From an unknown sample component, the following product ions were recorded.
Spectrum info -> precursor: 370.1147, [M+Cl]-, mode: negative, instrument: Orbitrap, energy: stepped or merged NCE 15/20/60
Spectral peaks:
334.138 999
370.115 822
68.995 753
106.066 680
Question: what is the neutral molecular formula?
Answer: C14H20F3N3O3
Question: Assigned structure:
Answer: Cc1noc(C(F)(F)F)c1C(=O)NCC(C)(C)N1CCOCC1
Question: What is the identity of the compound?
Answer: 3-methyl-N-[2-methyl-2-(morpholin-4-yl)propyl]-5-(trifluoromethyl)-1,2-oxazole-4-carboxamide
